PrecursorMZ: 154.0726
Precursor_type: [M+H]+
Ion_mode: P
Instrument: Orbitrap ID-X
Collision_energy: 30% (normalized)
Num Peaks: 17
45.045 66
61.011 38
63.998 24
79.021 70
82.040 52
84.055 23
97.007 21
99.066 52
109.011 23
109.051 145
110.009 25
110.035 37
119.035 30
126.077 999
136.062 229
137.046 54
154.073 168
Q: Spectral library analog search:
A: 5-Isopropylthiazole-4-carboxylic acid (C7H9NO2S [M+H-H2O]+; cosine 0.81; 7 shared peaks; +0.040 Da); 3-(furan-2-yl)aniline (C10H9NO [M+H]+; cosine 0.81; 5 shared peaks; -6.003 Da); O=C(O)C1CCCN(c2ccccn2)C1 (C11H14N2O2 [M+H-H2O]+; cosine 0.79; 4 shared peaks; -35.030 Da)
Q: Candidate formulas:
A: C5H7N5O (+1.7 ppm)
Q: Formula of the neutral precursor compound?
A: C5H7N5O
Q: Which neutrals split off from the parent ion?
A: H3N (ammonia) to 137.046, H2O (water) to 136.062, CO (carbon monoxide) to 126.077, CH3NO (formamide (or NH3 + CO)) to 109.051
Q: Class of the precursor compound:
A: Pyrimidines and pyrimidine derivatives
Q: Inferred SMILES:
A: Nc1ncnc(N)c1NC=O
Q: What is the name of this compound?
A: FAPy-adenine
